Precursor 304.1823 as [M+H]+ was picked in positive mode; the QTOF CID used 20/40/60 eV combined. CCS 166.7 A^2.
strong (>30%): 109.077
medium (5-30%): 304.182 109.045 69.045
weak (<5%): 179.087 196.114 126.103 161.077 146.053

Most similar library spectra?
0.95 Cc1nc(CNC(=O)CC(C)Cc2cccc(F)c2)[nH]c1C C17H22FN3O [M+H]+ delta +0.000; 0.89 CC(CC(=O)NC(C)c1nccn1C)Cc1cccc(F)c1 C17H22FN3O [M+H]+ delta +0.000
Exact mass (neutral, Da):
303.1747
Anyone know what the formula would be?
C17H22FN3O
Are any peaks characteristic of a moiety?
109.045 = fluorobenzyl
Structure, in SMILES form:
CC(CC(=O)NC(C)(C)c1ncc[nH]1)Cc1cccc(F)c1
